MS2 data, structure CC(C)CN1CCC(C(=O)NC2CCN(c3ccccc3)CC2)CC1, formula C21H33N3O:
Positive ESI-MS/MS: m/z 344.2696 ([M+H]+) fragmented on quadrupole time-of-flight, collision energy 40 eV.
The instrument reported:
mz:84.0811 int:8
mz:94.0659 int:5
mz:106.0659 int:4
mz:112.0765 int:15
mz:132.0815 int:4
mz:140.1440 int:19
mz:150.1286 int:3
mz:158.0968 int:3
mz:160.1128 int:28
mz:168.1391 int:100
mz:344.2694 int:6
CCS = 196.4
